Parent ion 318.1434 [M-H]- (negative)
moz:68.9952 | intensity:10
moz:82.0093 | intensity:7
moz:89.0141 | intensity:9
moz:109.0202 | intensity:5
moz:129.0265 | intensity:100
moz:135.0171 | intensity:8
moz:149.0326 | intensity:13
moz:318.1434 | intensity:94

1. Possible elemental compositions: C14H20F3N3O2 (-0.3 ppm), C15H24F2NO2P (-1.9 ppm), C12H25N5OS2 (+2.0 ppm), C9H18FN9O3 (-3.1 ppm), C11H21F4N3O3 (-3.8 ppm); 15 CHNOPSFCl formulas within 5 ppm
2. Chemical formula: C14H20F3N3O2
3. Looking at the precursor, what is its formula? C14H19F3N3O2-
4. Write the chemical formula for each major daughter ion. 149.0326 C5H4F3N2-, 129.0265 C5H3F2N2-, 68.9952 CF3-
5. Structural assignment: CC1(C)CC(NC(=O)Cn2ccc(C(F)(F)F)n2)C(C)(C)O1
6. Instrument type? Orbitrap ID-X
7. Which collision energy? merged NCE 20/45/60
